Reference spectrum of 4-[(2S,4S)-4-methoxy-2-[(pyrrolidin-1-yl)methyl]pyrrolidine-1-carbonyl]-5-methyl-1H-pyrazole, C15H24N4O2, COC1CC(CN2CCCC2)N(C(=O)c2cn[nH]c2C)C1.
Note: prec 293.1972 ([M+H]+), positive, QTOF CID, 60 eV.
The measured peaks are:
S 30-100%: 109.040
M 5-30%: 82.066	122.072
W 0-5%: 82.030	95.061	114.092	222.124
Collision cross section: 170.4
